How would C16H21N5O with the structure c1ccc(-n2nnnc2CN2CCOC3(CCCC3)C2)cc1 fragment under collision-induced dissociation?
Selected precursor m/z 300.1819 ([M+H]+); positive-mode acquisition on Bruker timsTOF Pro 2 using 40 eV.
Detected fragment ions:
x = [81.071, 124.113, 154.124];
abundance = [6, 6, 100];
CCS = 175.1
